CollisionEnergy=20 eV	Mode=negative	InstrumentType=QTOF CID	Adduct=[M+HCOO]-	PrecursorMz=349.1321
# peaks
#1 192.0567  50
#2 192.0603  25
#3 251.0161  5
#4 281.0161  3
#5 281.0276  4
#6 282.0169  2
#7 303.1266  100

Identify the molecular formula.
C15H17FN4O2
What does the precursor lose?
CH2O2 (formic acid from the adduct) to 303.1266
Degrees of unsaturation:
9
Write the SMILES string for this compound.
N#Cc1cc(NCC(=O)N2CCCC(C(N)=O)C2)ccc1F
Molecule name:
1-{2-[(3-cyano-4-fluorophenyl)amino]acetyl}piperidine-3-carboxamide
